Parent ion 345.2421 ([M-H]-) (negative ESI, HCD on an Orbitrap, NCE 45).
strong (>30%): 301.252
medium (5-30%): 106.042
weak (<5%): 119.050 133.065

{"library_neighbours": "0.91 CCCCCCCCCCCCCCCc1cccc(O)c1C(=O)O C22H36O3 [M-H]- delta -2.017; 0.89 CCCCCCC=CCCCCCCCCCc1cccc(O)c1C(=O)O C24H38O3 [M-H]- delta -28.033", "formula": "C22H34O3", "fragments": "301.252 C21H33O-, 119.050 C8H7O-, 106.042 C7H6O-", "np_class": "Polyketides / Aromatic polyketides / Catechols with side chains", "groups": "carboxylic acid, phenol, benzene ring, long alkyl chain", "smiles": "CCCCCCC=CCCCCCCCc1cccc(O)c1C(=O)O", "name": "Ginkgolic acid", "main_genus": "Ginkgo"}
